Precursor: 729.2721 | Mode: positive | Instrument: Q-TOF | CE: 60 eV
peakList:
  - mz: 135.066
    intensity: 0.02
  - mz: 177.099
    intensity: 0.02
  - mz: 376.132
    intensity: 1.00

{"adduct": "[2M+Na]+", "formula": "C16H23N3O4S", "smiles": "CC(=O)Nc1ccc(S(=O)(=O)N(C)CC(=O)N2CCCCC2)cc1"}
